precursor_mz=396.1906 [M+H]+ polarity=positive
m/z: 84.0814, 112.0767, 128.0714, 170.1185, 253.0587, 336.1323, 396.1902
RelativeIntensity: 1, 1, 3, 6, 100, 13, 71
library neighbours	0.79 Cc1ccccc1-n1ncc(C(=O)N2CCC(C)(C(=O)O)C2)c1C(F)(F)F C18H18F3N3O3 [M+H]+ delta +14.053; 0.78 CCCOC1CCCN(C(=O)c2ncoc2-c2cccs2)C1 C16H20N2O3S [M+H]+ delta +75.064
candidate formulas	C11H27F2N5O8 (+1.4 ppm), C21H28F2NO2P (+1.9 ppm), C20H24F3N3O2 (+3.2 ppm), C23H23F2N3O (+6.1 ppm), C11H28ClF2N7O4 (-6.6 ppm); 86 CHNOPSFCl formulas within 10 ppm
formula	C20H24F3N3O2
fragments	336.1323 C17H17F3N3O+, 253.0587 C12H8F3N2O+, 170.1185 C9H16NO2+, 128.0714 C6H10NO2+
smiles	n1(-c2cccc(C(F)(F)F)c2)ncc(C(=O)N2CCCC(OCCC)C2)c1C
name	1-{5-methyl-1-[3-(trifluoromethyl)phenyl]-1H-pyrazole-4-carbonyl}-3-propoxypiperidine
instrument	Bruker timsTOF Pro 2
collision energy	20 eV
ccs	195.8
